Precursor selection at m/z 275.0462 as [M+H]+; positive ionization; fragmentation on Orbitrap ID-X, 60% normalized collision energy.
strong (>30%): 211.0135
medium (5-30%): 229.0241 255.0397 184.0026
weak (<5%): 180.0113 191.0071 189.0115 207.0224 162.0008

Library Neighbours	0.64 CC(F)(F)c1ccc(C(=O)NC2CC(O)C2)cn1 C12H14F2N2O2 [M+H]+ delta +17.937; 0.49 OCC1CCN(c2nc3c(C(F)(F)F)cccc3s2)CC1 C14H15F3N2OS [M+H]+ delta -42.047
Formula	C11H9F3N2OS
Precursor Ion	C11H10F3N2OS+
Groups	alcohol, benzene ring, thiazole, trifluoromethyl
Smiles	OC1CN(c2nc3c(C(F)(F)F)cccc3s2)C1
Name	1-(4-(trifluoromethyl)benzo[d]thiazol-2-yl)azetidin-3-ol
